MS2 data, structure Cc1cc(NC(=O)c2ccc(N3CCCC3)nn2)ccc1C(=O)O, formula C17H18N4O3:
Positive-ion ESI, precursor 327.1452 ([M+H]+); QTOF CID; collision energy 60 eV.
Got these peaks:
[
(77.039 999) <C6H5+>
(78.034 222)
(79.029 163) <C4H3N2+>
(79.055 472) <C6H7+>
(81.045 208) <C4H5N2+>
(95.061 300)
(104.050 193) <C7H6N+>
(120.081 417) <C8H10N+>
(122.061 483) <C7H8NO+>
(135.045 302) <C8H7O2+>
(148.077 157)
(150.055 208) <C8H8NO2+>
]
CCS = 188.7
